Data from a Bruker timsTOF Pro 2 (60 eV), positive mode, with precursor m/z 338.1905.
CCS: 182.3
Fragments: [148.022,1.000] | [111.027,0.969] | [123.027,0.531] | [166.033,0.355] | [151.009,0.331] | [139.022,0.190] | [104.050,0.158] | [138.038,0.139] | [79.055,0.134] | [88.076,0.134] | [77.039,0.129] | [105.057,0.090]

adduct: [M+H]+
formula: C17H27N3O2S
smiles: CCC(C)(CNC(=O)N1CCc2sccc2C1)N1CCOCC1
